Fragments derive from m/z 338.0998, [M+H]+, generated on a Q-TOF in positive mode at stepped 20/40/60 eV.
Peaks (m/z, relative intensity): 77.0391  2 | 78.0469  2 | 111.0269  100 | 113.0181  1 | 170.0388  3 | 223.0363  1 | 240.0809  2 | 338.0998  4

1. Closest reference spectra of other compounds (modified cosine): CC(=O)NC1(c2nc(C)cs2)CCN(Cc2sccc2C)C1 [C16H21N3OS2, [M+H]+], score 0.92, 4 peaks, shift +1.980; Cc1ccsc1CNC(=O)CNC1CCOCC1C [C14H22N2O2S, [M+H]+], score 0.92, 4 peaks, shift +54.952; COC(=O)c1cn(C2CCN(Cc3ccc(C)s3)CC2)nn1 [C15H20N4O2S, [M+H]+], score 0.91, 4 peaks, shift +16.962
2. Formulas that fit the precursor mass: C7H21ClFN7OS2 (+1.1 ppm), C15H19N3O2S2 (+1.9 ppm), C10H19F4N3OS2 (+5.8 ppm), C7H18ClF2N7O2S (+7.7 ppm), C20H19NS2 (-10.0 ppm); 82 CHNOPSFCl formulas within 10 ppm
3. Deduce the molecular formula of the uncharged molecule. C15H19N3O2S2
4. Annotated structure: Cc1csc(CNC(=O)Cc2csc(NC(=O)C(C)C)n2)c1
